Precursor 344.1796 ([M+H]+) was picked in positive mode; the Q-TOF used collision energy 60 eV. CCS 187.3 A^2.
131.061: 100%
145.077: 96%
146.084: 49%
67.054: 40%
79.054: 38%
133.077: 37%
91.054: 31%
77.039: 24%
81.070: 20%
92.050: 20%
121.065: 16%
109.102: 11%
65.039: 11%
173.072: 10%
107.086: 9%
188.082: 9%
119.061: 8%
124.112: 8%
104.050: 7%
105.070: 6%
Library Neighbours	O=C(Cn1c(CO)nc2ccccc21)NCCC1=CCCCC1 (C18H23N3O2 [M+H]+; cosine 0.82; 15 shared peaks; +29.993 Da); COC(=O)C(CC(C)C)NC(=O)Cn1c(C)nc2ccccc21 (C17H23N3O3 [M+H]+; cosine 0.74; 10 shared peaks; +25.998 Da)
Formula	C19H25N3OS
Diagnostic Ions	77.039 = phenyl
Smiles	C1=C(CCNC(=O)Cn2c(CSC)nc3ccccc32)CCCC1
